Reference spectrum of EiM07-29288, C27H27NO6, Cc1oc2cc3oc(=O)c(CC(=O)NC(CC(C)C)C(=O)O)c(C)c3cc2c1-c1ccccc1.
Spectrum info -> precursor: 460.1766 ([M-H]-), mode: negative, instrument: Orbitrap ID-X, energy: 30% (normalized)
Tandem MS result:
82.029 / 55 "C4H4NO-"
130.086 / 1000 "C6H12NO2-"
156.065 / 112 "C7H10NO3-"
166.086 / 410
223.076 / 27
303.100 / 145 "C20H15O3-"
329.080 / 27 "C21H13O4-"
416.185 / 38 "C26H26NO4-"
